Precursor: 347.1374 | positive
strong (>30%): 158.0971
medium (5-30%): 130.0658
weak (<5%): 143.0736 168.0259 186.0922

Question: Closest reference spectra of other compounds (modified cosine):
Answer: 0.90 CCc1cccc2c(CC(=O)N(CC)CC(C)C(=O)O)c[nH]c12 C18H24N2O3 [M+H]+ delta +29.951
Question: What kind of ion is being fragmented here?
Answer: [M+H]+
Question: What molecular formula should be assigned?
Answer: C19H17F3N2O
Question: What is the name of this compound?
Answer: 2-(1-ethyl-1H-indol-3-yl)-N-[2-(trifluoromethyl)phenyl]acetamide
Question: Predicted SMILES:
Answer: n1(CC)cc(CC(=O)Nc2ccccc2C(F)(F)F)c2ccccc21
Question: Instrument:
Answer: Bruker timsTOF Pro 2
Question: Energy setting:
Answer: 40 eV
Question: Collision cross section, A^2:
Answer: 173.3
